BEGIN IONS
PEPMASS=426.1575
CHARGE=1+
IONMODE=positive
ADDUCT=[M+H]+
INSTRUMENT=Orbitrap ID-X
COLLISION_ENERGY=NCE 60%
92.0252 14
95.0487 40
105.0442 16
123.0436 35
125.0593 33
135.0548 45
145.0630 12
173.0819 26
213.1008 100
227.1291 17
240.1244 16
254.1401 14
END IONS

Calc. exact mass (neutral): 425.1522. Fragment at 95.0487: C6H7O+. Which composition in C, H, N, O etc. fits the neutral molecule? C21H23N5O3S. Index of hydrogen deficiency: 13. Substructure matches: methoxy; aniline nitrogen; sulfonamide; benzene ring. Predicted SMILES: COc1ccc(S(=O)(=O)N(C)c2nc3ccccc3n3c(CC(C)C)nnc23)cc1.
